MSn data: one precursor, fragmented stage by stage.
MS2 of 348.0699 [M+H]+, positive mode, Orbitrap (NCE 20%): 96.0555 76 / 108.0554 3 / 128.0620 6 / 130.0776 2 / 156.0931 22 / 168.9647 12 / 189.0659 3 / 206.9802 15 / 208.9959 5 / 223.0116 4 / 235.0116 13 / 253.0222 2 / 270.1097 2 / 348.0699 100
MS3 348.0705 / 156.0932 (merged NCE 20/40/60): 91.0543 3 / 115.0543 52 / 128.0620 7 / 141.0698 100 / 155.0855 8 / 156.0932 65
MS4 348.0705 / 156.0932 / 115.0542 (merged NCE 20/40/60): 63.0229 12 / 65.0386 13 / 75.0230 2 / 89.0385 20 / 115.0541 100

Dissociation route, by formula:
C16H19BrN3O+, minus C4H7BrN3O gives C12H12+, minus C3H5 gives C9H7+
Question: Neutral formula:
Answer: C16H18BrN3O
Question: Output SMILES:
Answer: n1cccnc1NCC1(c2cccc(Br)c2)CCOCC1
